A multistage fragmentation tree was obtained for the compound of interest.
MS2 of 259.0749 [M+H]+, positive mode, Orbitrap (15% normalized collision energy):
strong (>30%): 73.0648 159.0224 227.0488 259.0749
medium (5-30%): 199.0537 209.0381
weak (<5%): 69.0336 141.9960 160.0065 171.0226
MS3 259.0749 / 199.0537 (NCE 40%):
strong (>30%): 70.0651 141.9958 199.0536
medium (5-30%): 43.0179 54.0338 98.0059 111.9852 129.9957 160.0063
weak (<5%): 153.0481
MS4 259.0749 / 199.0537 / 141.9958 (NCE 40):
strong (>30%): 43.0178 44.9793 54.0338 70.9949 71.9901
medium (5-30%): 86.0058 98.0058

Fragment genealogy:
C10H15N2O4S+, minus C2H4O2 gives C8H11N2O2S+, minus C3H7N gives C5H4NO2S+
- What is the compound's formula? C10H14N2O4S
- Elucidated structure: O=C(NCc1nc(C(=O)O)cs1)C(C)(C)OC
